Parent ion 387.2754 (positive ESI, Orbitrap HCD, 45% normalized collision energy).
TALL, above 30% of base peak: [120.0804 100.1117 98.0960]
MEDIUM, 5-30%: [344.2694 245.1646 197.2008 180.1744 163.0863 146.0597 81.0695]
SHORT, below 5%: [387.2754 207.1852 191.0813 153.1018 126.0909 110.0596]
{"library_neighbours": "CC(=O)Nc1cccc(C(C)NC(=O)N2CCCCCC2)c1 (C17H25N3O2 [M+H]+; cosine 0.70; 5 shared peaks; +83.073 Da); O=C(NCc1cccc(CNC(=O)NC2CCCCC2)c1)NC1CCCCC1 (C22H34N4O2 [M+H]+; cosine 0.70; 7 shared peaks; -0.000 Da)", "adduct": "[M+H]+", "neutral_mass": "386.2682", "candidate_formulas": "C22H34N4O2 (-0.1 ppm), C12H32F2N10O2 (+0.9 ppm), C15H34N10S (-1.9 ppm), C17H35ClN8 (+2.1 ppm), C20H39N2O3P (-4.4 ppm); 16 CHNOPSFCl formulas within 5 ppm", "formula": "C22H34N4O2", "precursor_ion": "C22H35N4O2+", "fragments": "344.2694 C21H34N3O+; 245.1646 C15H21N2O+; 197.2008 C12H25N2+; 163.0863 C9H11N2O+; 120.0804 C8H10N+; 100.1117 C6H14N+; 98.0960 C6H12N+; 81.0695 C6H9+", "neutral_losses": "CHNO (isocyanic acid) to 344.2694", "rdbe": "8", "smiles": "c1ccc(CC(NC(N)=O)C(=O)NC2CCC(N3CCC(C)CC3)CC2)cc1"}
